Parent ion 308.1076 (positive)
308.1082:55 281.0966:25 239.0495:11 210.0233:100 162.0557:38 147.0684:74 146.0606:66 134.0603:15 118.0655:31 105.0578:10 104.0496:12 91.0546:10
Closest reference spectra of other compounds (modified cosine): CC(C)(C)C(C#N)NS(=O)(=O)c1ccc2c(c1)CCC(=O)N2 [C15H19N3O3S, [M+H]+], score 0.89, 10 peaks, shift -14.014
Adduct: [M+H]+
Neutral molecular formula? C14H17N3O3S
Fragment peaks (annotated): 281.0966 C13H17N2O3S+, 239.0495 C10H11N2O3S+, 210.0233 C9H8NO3S+, 147.0684 C9H9NO+, 146.0606 C9H8NO+, 134.0603 C8H8NO+, 118.0655 C8H8N+, 104.0496 C7H6N+
Mass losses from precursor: CHN (hydrogen cyanide) to 281.0966
What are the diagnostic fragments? 91.0546 = benzyl/tropylium
Notes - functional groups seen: lactam; nitrile; sulfonamide; benzene ring
Identify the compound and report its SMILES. CC(C)N(CC#N)S(=O)(=O)c1ccc2c(c1)CCC(=O)N2
Instrument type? Bruker timsTOF Pro 2
Which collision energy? 20/40/60 eV combined
CCS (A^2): 173.9
